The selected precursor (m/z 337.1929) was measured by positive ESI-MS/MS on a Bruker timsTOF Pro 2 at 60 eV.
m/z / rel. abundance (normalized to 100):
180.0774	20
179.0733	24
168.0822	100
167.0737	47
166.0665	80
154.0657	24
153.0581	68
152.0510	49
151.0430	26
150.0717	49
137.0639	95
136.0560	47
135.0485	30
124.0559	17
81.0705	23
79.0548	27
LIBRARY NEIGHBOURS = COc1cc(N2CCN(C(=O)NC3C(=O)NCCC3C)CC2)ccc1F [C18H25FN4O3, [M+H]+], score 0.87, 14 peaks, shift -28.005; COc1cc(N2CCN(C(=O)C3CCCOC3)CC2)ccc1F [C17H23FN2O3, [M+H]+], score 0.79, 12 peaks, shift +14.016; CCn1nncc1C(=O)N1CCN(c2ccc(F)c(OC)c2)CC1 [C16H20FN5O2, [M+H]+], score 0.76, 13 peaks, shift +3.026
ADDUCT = [M+H]+
FORMULA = C18H25FN2O3
GROUPS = amide; methoxy; aniline nitrogen; benzene ring; piperazine; aryl fluoride
SMILES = COc1cc(N2CCN(C(=O)C3CCCOC3C)CC2)ccc1F
NAME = 1-(4-fluoro-3-methoxyphenyl)-4-(2-methyloxane-3-carbonyl)piperazine
